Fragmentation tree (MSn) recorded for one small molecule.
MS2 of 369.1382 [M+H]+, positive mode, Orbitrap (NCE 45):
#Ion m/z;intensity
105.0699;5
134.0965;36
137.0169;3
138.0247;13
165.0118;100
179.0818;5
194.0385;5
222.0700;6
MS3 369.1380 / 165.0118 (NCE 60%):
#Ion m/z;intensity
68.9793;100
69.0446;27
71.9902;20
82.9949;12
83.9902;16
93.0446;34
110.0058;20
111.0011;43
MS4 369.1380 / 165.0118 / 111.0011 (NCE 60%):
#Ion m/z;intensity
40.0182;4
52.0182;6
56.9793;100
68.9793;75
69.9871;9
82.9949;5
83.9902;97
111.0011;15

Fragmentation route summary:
C19H21N4O2S+, minus C12H16N2O gives C7H5N2OS+, minus C3H2O gives C4H3N2S+
Best-fit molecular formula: C19H20N4O2S. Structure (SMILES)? O=C1NCCCN(C(=O)Cc2csc3nccn23)C1Cc1ccccc1.
